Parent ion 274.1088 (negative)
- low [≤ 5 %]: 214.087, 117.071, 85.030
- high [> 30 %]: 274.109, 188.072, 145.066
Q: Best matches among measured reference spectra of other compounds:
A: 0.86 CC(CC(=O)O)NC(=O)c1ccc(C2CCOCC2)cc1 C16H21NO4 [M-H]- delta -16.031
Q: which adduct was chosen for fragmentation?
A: [M-H]-
Q: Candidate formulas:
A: C7H19ClFN5O3 (+0.1 ppm), C15H17NO4 (+1.2 ppm), C10H18ClN5O2 (+4.3 ppm); 17 CHNOPSFCl formulas within 10 ppm
Q: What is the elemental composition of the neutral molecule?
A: C15H17NO4
Q: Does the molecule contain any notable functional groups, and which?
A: carboxylic acid, amide, benzene ring
Q: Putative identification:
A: (3S)-3-[(6-methyl-2H-chromen-3-yl)formamido]butanoic acid
Q: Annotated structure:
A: Cc1ccc2c(c1)C=C(C(=O)NC(C)CC(=O)O)CO2
Q: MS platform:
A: Bruker timsTOF Pro 2
Q: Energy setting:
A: 20 eV
Q: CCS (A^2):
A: 172.4
